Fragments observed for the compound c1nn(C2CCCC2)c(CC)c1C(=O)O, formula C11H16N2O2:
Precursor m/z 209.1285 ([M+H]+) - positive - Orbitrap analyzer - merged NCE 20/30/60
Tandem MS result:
strong (above 30% of base peak): 69.044, 141.066
medium (5-30%): 41.038, 69.070, 97.076, 123.055, 209.128
weak (below 5%): 42.034, 95.024
